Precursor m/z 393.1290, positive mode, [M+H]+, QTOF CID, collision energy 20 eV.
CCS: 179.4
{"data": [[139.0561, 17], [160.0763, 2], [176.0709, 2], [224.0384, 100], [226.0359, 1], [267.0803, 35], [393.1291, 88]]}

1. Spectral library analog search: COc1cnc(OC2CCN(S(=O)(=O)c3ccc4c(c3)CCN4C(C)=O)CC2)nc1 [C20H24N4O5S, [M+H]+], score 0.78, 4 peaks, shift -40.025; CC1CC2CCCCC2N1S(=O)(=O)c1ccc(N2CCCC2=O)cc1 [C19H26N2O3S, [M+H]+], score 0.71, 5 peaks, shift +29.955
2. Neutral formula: C19H21FN2O4S
3. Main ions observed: 267.0803 C12H15N2O3S+, 139.0561 C8H8FO+
4. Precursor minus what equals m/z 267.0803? C7H7FO
5. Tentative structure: COc1ccc(CN(C)S(=O)(=O)c2ccc(N3CCCC3=O)cc2)cc1F
